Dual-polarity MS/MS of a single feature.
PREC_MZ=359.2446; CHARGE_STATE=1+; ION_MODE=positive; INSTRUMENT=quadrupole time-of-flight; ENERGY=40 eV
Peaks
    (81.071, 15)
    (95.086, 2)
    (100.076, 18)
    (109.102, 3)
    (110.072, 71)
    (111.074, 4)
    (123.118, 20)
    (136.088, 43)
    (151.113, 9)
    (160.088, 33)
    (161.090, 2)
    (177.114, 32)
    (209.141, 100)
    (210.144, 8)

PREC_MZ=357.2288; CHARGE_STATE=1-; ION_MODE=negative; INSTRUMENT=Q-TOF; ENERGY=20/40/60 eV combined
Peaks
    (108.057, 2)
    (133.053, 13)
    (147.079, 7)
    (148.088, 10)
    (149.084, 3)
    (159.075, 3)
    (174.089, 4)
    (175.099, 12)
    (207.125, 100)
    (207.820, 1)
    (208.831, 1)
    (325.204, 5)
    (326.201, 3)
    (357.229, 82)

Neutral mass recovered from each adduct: 358.2373 from 359.2446 as [M+H]+, 358.2361 from 357.2288 as [M-H]-.
{"formula": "C20H30N4O2", "fragments": "from the [M-H]- precursor, 325.204 C19H25N4O-, 207.125 C10H15N4O-, 175.099 C9H11N4-, 148.088 C8H10N3-, 133.053 C6H5N4-", "smiles": "COC1CC(c2nc(C3CC3)n[nH]2)N(C(=O)C=C2CCC(C)(C)CC2)C1"}
